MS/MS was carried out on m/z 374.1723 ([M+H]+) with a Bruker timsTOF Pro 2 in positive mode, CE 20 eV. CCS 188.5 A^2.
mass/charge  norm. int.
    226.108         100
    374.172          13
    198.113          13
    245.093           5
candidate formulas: C13H29Cl2N5O3 (+0.7 ppm), C19H23N3O5 (+3.4 ppm), C14H21F2N7O3 (-6.4 ppm), C16H24F5NO3 (-7.0 ppm), C17H22F3N3O3 (+9.9 ppm); 71 CHNOPSFCl formulas within 10 ppm
formula: C19H23N3O5
fragments: 245.093 C13H13N2O3+, 198.113 C10H16NO3+
smiles: C(CC(=O)N1CCCC(C(=O)O)C1)Cc1nc(-c2ccc(OC)cc2)no1
name: 1-{4-[3-(4-methoxyphenyl)-1,2,4-oxadiazol-5-yl]butanoyl}piperidine-3-carboxylic acid
